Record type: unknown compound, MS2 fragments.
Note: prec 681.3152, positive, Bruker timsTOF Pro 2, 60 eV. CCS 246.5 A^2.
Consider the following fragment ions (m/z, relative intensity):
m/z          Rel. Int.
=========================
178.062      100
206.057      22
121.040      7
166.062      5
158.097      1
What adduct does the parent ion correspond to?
[2M+H]+
Identify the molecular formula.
C18H20N4O3
Groups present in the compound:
amide, nitrile, benzene ring, pyrimidine
Structure, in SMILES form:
CCc1cccc(C)c1NC(=O)Cn1c(=O)c(C#N)c(C)n(C)c1=O
